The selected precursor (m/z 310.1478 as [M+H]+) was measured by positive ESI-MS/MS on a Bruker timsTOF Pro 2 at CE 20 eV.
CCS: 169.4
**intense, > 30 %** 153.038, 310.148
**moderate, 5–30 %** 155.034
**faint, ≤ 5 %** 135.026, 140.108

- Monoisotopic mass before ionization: 309.1399
- What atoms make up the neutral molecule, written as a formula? C16H23NO3S
- Composition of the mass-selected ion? C16H24NO3S+
- Please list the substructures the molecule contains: carboxylic acid, amide, piperidine, thiophene
- Structure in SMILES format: CC(C)c1ccsc1C(=O)N1CCCC(CCC(=O)O)C1
